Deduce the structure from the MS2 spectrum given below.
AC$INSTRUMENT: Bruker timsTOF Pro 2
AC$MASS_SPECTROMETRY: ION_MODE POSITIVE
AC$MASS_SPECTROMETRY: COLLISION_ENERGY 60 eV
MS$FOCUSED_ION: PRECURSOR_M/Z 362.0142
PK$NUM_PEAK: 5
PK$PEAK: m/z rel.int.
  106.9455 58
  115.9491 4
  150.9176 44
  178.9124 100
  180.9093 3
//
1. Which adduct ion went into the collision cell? [M+H]+
2. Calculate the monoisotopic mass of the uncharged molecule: 361.0055
3. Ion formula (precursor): C13H14Cl2N3O3S+
4. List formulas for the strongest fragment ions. 178.9124 C5HCl2OS+; 150.9176 C4HCl2S+; 115.9491 C4HClS+
5. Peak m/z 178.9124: C5HCl2OS+
6. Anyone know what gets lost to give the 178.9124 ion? C8H13N3O2
7. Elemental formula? C13H13Cl2N3O3S
8. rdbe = 8
9. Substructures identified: amide, methoxy, pyrrolidine, thiophene, aryl chloride
10. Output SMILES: COC1CC(c2nnc(C)o2)N(C(=O)c2cc(Cl)sc2Cl)C1
